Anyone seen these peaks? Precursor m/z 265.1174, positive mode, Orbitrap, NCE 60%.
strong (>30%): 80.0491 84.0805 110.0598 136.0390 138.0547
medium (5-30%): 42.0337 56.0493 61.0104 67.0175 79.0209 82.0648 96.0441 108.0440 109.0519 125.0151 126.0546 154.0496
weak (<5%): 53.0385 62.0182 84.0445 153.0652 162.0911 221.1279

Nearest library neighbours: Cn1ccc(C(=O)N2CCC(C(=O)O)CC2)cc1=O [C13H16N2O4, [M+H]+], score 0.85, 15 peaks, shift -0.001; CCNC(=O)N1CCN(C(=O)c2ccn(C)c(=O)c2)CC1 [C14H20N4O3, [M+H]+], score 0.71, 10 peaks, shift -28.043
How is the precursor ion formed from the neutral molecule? [M+H]+
Formula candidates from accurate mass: C8H17ClN6O2 (-0.1 ppm), C7H17N6O3P (+0.6 ppm), C14H17FN2S (+1.8 ppm), C13H16N2O4 (-3.3 ppm), C12H19F2O2P (+4.0 ppm); 8 CHNOPSFCl formulas within 5 ppm
What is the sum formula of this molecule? C13H16N2O4
Determine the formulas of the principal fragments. 138.0547 C7H8NO2+, 136.0390 C7H6NO2+, 110.0598 C6H8NO+, 84.0805 C5H10N+, 80.0491 C5H6N+
Connectivity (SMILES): Cn1ccc(C(=O)N2CCCCC2C(=O)O)cc1=O
